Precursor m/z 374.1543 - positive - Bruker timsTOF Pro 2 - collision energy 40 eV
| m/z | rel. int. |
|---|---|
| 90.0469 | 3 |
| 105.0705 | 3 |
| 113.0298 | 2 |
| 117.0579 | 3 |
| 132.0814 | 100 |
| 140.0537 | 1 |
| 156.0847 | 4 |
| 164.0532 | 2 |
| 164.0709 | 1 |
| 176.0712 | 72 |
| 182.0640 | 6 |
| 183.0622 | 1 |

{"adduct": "[M+H]+", "formula": "C19H23N3O3S", "smiles": "O=C1OCCN1c1ccc(CNC(=O)c2sc(C)nc2CC(C)C)cc1"}
